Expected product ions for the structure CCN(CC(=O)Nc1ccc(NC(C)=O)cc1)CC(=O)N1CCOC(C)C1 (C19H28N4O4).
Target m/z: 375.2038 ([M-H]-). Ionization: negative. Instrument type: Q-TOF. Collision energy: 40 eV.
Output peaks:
106.054;5 [C6H6N2-], 149.072;100 [C8H9N2O-], 149.104;2, 175.049;12 [C9H7N2O2-], 218.094;33 [C11H12N3O2-]
Ion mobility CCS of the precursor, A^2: 196.6
